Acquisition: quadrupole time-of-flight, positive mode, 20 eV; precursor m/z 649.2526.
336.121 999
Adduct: [2M+Na]+
Formula: C18H19NO4
Fragments: 336.121 C18H19NNaO4+
